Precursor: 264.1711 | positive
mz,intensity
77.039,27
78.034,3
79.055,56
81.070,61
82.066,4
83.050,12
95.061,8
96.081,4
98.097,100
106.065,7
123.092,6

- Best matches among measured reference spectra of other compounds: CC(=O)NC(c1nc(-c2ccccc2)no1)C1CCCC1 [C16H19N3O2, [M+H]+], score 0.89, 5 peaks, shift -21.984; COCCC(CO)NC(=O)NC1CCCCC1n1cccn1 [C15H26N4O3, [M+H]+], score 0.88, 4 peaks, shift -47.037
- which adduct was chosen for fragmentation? [M+H]+
- Empirical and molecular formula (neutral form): C14H21N3O2
- Which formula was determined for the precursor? C14H22N3O2+
- What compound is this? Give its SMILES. CC(=O)NC1(c2noc(C3CC3C)n2)CCCCC1
- Which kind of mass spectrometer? Bruker timsTOF Pro 2
- Collision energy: 60 eV
- CCS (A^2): 162.9
